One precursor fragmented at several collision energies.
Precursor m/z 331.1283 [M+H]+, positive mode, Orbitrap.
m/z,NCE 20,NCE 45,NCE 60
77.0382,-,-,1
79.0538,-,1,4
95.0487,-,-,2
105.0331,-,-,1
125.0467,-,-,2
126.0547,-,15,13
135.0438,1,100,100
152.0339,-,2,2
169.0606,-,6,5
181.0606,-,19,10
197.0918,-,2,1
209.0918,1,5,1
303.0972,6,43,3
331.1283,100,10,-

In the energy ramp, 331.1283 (C17H19N2O5+) starts as the base peak and 135.0438 (C8H7O2+) ends as it.
{"fragments": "303.0972 C15H15N2O5+; 181.0606 C8H9N2O3+; 135.0438 C8H7O2+; 126.0547 C6H8NO2+", "formula": "C17H18N2O5", "smiles": "CCOc1cn(C)c(C(=O)NCc2ccc3c(c2)OCO3)cc1=O"}
